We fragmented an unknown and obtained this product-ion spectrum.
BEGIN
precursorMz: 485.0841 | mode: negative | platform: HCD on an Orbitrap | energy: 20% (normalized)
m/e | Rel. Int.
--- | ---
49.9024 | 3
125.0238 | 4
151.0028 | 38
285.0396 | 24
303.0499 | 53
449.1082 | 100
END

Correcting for [M+Cl]-, the parent compound comes out at 485.0841 - 34.9694 = 450.1147 Da.
My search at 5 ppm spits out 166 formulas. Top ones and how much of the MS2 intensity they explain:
C14H19FN6O10 +0.1 ppm, 54%
C22H23FO7S -0.3 ppm, 54%
C18H14N10O5 -0.4 ppm, 54%
C18H22N6O4S2 +0.7 ppm, 54%
C21H22O11 -3.4 ppm, 99%
Going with C21H22O11 here - most fragments fit it, -3.4 ppm off, RDBE 11.
Formulas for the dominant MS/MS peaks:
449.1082 C21H21O11-, loss of hydrogen chloride (ClH)
285.0396 C15H9O6-, loss of C6H13ClO5
151.0028 C7H3O4-, loss of C14H19ClO7
125.0238 C6H5O3-, loss of C15H17ClO8
Substructure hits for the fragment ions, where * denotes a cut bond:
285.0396 *C1C(=O)c2c(O)cc(O)cc2OC1c1ccc(O)c(O)c1
151.0028 *Oc1cc(O)cc(O)c1C(*)=O
125.0238 *Oc1cc(O)cc(O)c1*
Predicted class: Flavonoid glycosides
So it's CC1OC(OC2C(=O)c3c(O)cc(O)cc3OC2c2ccc(O)c(O)c2)C(O)C(O)C1O, which fits C21H22O11.
